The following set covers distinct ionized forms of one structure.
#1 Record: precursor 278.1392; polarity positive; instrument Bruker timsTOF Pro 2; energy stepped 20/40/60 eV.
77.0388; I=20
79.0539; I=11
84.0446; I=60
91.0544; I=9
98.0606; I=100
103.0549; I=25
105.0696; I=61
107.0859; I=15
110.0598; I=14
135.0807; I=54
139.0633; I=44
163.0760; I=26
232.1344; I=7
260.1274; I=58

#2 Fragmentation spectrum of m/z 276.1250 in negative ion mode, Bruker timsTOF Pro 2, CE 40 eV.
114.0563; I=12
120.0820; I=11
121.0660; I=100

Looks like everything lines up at 277.1319 from 278.1392 as [M+H]+, 277.1323 from 276.1250 as [M-H]- neutral.
FORMULA	C15H19NO4
FRAGMENTS	from the [M+H]+ precursor, 260.1274 C15H18NO3+; 135.0807 C9H11O+; 105.0696 C8H9+; 98.0606 C5H8NO+; 84.0446 C4H6NO+
NAME	(1s,3s)-3-[2-(2,5-dimethylphenoxy)acetamido]cyclobutane-1-carboxylic acid
SMILES	C(Oc1cc(C)ccc1C)C(=O)NC1CC(C(=O)O)C1
